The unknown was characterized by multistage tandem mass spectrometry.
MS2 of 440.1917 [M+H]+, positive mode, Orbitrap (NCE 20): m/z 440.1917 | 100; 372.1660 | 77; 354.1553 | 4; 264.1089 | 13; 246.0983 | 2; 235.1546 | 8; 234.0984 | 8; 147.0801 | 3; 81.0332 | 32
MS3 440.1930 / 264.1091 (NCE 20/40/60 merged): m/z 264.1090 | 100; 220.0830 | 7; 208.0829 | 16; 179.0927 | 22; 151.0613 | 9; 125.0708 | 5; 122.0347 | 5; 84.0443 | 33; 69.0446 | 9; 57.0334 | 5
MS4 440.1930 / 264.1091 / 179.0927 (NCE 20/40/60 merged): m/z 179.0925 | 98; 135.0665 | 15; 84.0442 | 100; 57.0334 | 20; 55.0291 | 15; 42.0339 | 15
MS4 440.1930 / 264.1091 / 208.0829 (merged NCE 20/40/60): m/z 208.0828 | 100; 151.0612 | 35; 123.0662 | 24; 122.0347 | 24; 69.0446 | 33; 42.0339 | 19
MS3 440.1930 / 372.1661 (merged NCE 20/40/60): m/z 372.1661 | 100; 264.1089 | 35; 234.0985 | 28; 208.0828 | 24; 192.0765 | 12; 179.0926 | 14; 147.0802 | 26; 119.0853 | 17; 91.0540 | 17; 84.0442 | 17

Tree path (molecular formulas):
C22H26N5O5+, minus C11H12O2 gives C11H14N5O3+, minus C3H3NO2 gives C8H11N4O+
C22H26N5O5+, minus C11H12O2 gives C11H14N5O3+, minus C3H4O gives C8H10N5O2+
C22H26N5O5+, minus C4H4O gives C18H22N5O4+
Best-fit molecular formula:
C22H25N5O5
Output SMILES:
Cc1ccccc1OCC(O)Cn1c(NCc2ccco2)nc2c1c(=O)n(C)c(=O)n2C
